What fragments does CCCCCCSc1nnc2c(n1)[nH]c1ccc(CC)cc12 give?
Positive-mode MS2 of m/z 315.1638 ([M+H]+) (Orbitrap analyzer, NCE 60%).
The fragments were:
strong (>30%): 158.0713 173.0949 231.0701 [C11H11N4S+]
medium (5-30%): 157.0762 172.0871
weak (<5%): 41.0387 [C3H5+] 43.0543 [C3H7+] 131.0605 145.0636 145.0762 146.0840 156.0683 204.0592
